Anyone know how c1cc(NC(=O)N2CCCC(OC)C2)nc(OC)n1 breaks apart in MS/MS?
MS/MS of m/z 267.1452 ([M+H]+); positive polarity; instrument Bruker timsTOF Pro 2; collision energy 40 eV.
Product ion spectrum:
Abundant (>30%): 152.046 [C6H6N3O2+]; 108.056 [C5H6N3+] | Less abundant (5-30%): 142.087 [C7H12NO2+]; 84.081 [C5H10N+]; 109.040 [C5H5N2O+]; 82.066 [C5H8N+]; 110.061 [C6H8NO+]; 127.051 [C5H7N2O2+]; 70.066 [C4H8N+] | Low abundance (<5%): 98.098 [C6H12N+]; 96.081 [C6H10N+]; 114.092 [C6H12NO+]; 116.108 [C6H14NO+]; 82.029 [C4H4NO+]; 97.065 [C6H9O+]
